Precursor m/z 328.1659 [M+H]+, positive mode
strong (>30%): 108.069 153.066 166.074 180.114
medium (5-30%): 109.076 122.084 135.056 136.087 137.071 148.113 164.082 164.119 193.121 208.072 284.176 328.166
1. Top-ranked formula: C18H21N3O3
2. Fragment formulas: 180.114 C9H14N3O+; 109.076 C6H9N2+; 108.069 C6H8N2+
3. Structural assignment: CCN(C(=O)c1cnc2n1CCC2)C(Cc1ccccc1)C(=O)O
4. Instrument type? Bruker timsTOF Pro 2
5. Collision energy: 40 eV
6. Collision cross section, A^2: 174.9
